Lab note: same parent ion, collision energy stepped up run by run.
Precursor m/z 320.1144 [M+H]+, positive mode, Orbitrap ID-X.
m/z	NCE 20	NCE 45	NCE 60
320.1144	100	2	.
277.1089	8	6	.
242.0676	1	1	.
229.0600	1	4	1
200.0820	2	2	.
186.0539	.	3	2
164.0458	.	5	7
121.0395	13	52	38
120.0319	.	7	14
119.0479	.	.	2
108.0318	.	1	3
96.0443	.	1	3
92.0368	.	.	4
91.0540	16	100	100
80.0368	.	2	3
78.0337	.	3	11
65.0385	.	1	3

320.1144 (C17H14N5O2+) dominates at low energy and 91.0540 (C7H7+) at high energy.
- Assign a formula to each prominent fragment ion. 91.0540 C7H7+
- Give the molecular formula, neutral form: C17H13N5O2
- Into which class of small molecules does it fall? Ethers
- Inferred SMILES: O=c1nc(Oc2cnn(Cc3ccccc3)c2)[nH]c2cnccc12
